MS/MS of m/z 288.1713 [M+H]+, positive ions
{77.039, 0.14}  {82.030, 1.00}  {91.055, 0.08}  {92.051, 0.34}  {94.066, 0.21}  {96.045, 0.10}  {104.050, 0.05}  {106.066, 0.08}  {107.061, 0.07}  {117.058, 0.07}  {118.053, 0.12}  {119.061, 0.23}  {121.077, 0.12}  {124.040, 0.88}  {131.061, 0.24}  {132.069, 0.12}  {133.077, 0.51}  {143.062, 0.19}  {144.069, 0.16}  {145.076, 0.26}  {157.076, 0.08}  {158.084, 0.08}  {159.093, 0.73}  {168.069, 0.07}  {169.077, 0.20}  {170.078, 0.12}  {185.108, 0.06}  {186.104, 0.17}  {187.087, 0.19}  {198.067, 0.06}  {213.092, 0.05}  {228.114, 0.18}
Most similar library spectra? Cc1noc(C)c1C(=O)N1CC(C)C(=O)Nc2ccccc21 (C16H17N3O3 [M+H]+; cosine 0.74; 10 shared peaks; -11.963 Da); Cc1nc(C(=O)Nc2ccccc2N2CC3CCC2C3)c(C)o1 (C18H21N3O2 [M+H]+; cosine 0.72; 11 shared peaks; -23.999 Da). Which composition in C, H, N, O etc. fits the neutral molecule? C16H21N3O2. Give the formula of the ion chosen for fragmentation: C16H22N3O2+. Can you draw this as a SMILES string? Cc1nc(C(=O)Nc2ccccc2N(C)C(C)C)c(C)o1. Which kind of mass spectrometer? Bruker timsTOF Pro 2. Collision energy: 60 eV. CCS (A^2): 167.9.
